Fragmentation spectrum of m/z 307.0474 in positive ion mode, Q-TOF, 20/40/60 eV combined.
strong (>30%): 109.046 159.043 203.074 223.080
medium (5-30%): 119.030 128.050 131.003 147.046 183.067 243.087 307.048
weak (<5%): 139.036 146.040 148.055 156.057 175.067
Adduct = [M+H]+
Formula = C10H9F3N4O2S
Smiles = O=S(=O)(Cc1ccccc1C(F)(F)F)Nc1nnc[nH]1
Name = N-(4H-1,2,4-triazol-3-yl)-1-[2-(trifluoromethyl)phenyl]methanesulfonamide
